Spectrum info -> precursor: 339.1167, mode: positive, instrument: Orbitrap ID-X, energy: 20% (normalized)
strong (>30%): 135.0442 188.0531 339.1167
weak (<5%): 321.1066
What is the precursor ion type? [M+H]+
Monoisotopic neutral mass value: 338.1089
Molecular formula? C19H18N2O2S
Elemental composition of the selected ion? C19H19N2O2S+
2D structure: COc1cccc(C(=O)NCCc2csc(-c3ccccc3)n2)c1
